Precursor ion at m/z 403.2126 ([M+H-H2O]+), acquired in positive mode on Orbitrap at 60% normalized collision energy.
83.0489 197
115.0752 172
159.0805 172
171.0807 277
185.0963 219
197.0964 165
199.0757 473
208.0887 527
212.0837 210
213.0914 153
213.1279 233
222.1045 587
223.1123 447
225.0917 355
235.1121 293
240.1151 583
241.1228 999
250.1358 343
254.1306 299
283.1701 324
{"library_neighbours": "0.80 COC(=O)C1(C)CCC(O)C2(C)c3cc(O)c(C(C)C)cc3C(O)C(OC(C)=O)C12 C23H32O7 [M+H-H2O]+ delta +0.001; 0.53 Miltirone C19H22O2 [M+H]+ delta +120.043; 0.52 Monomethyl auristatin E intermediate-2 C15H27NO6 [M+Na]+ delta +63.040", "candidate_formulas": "C14H34F2N6O2S2 (+1.5 ppm), C18H33ClF4N2O2 (-1.9 ppm), C23H32O7 (+2.6 ppm); 50 CHNOPSFCl formulas within 5 ppm", "formula": "C23H32O7", "fragments": "250.1358 C18H18O+, 241.1228 C16H17O2+, 240.1151 C16H16O2+, 225.0917 C15H13O2+, 223.1123 C16H15O+, 222.1045 C16H14O+, 208.0887 C15H12O+, 199.0757 C13H11O2+", "class": "Lipids and lipid-like molecules > Prenol lipids > Diterpenoids", "smiles": "COC(=O)C1(C)CCC(O)C2(C)c3c(O)cc(C(C)C)cc3C(O)C(OC(C)=O)C12", "name": "Methyl 6-(acetyloxy)-1,7,11-trihydroxyabieta-8(14),9(11),12-trien-18-oate"}
